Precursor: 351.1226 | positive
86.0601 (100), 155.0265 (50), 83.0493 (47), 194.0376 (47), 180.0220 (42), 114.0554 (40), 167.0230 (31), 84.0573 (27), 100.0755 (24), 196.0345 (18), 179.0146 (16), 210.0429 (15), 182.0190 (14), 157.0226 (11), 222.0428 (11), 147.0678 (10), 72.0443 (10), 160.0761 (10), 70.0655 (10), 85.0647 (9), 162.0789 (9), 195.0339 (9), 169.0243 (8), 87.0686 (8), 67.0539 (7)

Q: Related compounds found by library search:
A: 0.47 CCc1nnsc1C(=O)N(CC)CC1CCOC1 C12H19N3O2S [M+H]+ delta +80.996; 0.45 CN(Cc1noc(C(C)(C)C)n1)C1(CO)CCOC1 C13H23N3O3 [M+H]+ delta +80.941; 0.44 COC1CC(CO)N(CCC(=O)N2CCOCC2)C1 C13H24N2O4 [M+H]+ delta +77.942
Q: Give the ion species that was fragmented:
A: [M+H]+
Q: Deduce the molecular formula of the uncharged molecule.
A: C16H19ClN4O3
Q: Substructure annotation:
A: amide, methoxy, benzene ring, aryl chloride
Q: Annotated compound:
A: 2-[4-(4-chloro-3-methoxyphenyl)-1H-1,2,3-triazol-1-yl]-N-(oxan-4-yl)acetamide
Q: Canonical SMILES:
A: COc1cc(-c2cn(CC(=O)NC3CCOCC3)nn2)ccc1Cl
Q: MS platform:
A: Bruker timsTOF Pro 2
Q: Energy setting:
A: 40 eV
Q: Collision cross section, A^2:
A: 193.8
